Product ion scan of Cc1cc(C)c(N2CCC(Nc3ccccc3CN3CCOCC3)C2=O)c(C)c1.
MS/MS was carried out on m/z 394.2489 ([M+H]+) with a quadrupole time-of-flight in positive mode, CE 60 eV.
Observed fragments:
strong (>30%): 117.059 [C8H7N+] 132.081 [C9H10N+] 144.082 [C10H10N+] 148.113 [C10H14N+] 158.097 [C11H12N+]
medium (5-30%): 91.056 [C7H7+] 105.071 [C8H9+] 106.067 [C7H8N+] 115.055 [C9H7+] 119.087 [C9H11+] 130.066 [C9H8N+] 131.074 [C9H9N+] 134.097 [C9H12N+] 143.074 [C10H9N+] 146.098 [C10H12N+] 157.089 [C11H11N+] 172.113 [C12H14N+] 200.108 [C13H14NO+]
weak (<5%): 77.040 [C6H5+] 182.097 [C13H12N+]
Ion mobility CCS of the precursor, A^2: 195.3
